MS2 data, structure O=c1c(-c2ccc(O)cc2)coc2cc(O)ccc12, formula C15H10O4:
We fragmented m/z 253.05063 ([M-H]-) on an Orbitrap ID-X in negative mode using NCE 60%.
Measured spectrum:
[41.00291,10]
[91.01850,100] [C6H3O-]
[132.02127,60] [C8H4O2-]
[133.02907,66] [C8H5O2-]
[135.00833,24]
[169.06545,12]
[180.05746,29]
[195.04444,24]
[196.05223,24]
[197.05987,15]
[208.05229,61] [C14H8O2-]
[209.06017,19] [C14H9O2-]
[223.03920,66]
[224.04710,39]
[225.05476,13] [C14H9O3-]
[253.04952,30] [C15H9O4-]
